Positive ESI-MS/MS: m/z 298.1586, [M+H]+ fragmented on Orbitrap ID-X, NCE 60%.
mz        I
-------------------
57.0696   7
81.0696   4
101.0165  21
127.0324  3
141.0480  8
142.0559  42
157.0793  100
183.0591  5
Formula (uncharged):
C14H23N3O2S
Structure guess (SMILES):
CC(C)(C)c1cnc(NC(=O)NC2CC(O)C2(C)C)s1
